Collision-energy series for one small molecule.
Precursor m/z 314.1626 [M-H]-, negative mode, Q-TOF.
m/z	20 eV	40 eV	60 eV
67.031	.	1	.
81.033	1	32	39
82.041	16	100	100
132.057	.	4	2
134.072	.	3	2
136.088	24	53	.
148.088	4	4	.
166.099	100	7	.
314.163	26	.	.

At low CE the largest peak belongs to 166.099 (C8H12N3O-); by high CE, 82.041 (C3H4N3-) is largest.
Dominant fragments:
166.099 C8H12N3O-; 136.088 C7H10N3-; 82.041 C3H4N3-
Molecular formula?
C16H21N5O2
Deduced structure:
CC(NC(=O)Nc1ccnn1CC1CCOC1)c1ccccn1
